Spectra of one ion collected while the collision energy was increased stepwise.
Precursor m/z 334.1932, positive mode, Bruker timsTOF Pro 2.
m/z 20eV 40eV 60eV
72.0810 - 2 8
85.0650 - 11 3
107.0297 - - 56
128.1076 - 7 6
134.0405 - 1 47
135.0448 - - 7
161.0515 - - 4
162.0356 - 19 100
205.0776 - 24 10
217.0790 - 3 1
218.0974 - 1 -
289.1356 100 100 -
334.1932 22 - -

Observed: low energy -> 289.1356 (C16H18FN2O2+) base peak; high energy -> 162.0356 (C9H5FNO+) base peak.
How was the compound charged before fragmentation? [M+H]+
Fragment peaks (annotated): 289.1356 C16H18FN2O2+; 205.0776 C11H10FN2O+; 162.0356 C9H5FNO+; 134.0405 C8H5FN+; 85.0650 C5H9O+
Write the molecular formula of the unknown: C18H24FN3O2
Compound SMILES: CN(C)CCN(CC1CCCO1)C(=O)c1cc2c(F)cccc2[nH]1
